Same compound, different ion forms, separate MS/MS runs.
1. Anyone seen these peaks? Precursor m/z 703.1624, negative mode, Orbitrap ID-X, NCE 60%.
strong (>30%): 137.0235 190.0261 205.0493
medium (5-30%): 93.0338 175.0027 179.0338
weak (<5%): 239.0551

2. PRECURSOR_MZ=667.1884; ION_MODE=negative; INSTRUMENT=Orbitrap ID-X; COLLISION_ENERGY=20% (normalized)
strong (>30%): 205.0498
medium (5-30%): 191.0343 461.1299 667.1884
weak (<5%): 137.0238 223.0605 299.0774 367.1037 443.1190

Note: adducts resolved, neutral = 668.1930 from 703.1624 as [M+Cl]-, 668.1957 from 667.1884 as [M-H]-.
MolecularFormula: C30H36O17
Top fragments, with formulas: from the [M-H]- precursor, 461.1299 C19H25O13-, 443.1190 C19H23O12-, 367.1037 C17H19O9-, 205.0498 C11H9O4-, 191.0343 C10H7O4-
What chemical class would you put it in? Phenylpropanoids and polyketides / Cinnamic acids and derivatives
Any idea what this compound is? Tenuifoliside B
Give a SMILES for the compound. COc1cc(C=CC(=O)OC2C(O)C(CO)OC2(CO)OC2OC(COC(=O)c3ccc(O)cc3)C(O)C(O)C2O)cc(OC)c1O
